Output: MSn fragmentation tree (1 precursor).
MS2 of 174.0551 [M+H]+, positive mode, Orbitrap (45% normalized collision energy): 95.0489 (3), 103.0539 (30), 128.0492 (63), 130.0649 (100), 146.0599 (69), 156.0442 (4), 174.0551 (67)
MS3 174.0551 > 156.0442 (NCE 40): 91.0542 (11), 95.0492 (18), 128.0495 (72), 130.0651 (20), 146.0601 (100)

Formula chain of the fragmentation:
C10H8NO2+ -(H2O)-> C10H6NO+
{"formula": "C10H7NO2", "name": "Isoquinoline-4-carboxylic acid", "smiles": "O=C(O)c1cncc2ccccc12"}
